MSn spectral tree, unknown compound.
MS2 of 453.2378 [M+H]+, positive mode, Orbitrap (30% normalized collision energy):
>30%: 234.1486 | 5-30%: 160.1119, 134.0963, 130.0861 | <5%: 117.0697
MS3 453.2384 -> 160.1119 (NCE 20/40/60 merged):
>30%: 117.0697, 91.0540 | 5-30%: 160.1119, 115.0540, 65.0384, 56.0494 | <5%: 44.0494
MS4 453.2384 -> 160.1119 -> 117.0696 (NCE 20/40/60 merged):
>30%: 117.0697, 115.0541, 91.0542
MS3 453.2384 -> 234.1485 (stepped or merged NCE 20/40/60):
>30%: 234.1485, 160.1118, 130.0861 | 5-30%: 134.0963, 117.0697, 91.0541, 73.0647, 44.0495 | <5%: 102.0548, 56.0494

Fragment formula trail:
C26H33N2O5+ -(C15H19NO5)-> C11H14N+ -(C2H5N)-> C9H9+
C26H33N2O5+ -(C12H13NO3)-> C14H20NO2+
Formula: C26H32N2O5
Smiles: CCOC(=O)C(CCc1ccccc1)NC(C)C(=O)N(CC(=O)O)C1Cc2ccccc2C1
Name: Delapril
